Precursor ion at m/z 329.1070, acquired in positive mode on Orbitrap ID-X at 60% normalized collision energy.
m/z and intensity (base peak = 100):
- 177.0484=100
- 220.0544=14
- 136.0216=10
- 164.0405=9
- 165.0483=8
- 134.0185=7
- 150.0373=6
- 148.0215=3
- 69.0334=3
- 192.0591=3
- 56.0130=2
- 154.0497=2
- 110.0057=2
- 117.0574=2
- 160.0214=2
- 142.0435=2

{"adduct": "[M+H]+", "neutral_mass": "328.0994", "precursor_ion": "C16H17N4O2S+", "fragments": "220.0544 C10H10N3OS+; 177.0484 C9H9N2S+; 165.0483 C8H9N2S+; 164.0405 C8H8N2S+; 148.0215 C8H6NS+", "formula": "C16H16N4O2S", "rdbe": "11", "groups": "amide; thiophene; pyrazole", "smiles": "o1nc(C(=O)NCc2cc(-c3cccs3)nn2C)cc1C1CC1"}
